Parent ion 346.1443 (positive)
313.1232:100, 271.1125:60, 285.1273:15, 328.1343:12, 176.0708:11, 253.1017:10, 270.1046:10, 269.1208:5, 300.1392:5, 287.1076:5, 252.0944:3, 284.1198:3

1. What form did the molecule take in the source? [M+H]+
2. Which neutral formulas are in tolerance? C12H28NO6PS (-1.4 ppm), C22H19NO3 (+1.5 ppm), C19H20FNO4 (-1.8 ppm), C13H25ClFNO6 (+4.6 ppm); 31 CHNOPSFCl formulas within 5 ppm
3. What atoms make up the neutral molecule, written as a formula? C22H19NO3
4. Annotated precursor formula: C22H20NO3+
5. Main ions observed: 328.1343 C22H18NO2+, 313.1232 C22H17O2+, 285.1273 C21H17O+, 271.1125 C20H15O+, 270.1046 C20H14O+, 269.1208 C20H15N+, 253.1017 C20H13+, 176.0708 C10H10NO2+
6. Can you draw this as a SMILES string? COc1ccc(C=CC(=O)NO)c(-c2ccc(-c3ccccc3)cc2)c1
7. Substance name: HDAC8-IN-1
8. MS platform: Orbitrap ID-X
9. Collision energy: 30% (normalized)
